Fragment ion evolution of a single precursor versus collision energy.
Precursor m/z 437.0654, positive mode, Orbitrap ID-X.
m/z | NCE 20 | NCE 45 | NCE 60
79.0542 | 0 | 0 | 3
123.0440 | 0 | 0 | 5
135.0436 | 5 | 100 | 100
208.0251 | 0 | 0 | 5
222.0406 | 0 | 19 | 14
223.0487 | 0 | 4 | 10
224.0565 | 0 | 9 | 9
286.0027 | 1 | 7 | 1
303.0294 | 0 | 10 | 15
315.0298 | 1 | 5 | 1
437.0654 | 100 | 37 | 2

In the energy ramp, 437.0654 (C19H21N2O4S3+) starts as the base peak and 135.0436 (C8H7O2+) ends as it.
Question: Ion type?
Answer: [M+H]+
Question: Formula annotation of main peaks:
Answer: 222.0406 C11H12NS2+, 135.0436 C8H7O2+
Question: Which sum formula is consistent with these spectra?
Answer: C19H20N2O4S3
Question: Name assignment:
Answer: N-[(2H-1,3-BENZODIOXOL-5-YL)METHYL]-4-(4-TERT-BUTYL-1,3-THIAZOL-2-YL)THIOPHENE-2-SULFONAMIDE
Question: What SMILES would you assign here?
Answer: CC(C)(C)c1csc(-c2csc(S(=O)(=O)NCc3ccc4c(c3)OCO4)c2)n1
